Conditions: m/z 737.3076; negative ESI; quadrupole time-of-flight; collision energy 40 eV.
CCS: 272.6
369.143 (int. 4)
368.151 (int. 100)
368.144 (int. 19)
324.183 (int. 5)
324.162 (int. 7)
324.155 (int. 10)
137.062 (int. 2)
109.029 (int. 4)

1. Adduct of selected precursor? [2M-H]-
2. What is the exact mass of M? 369.1576
3. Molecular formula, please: C21H23NO5
4. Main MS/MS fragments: 368.151 C21H22NO5-, 324.162 C20H22NO3-, 109.029 C6H5O2-
5. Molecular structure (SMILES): CCOc1ccccc1OC1CCN(C(=O)c2ccc(C(=O)O)cc2)CC1
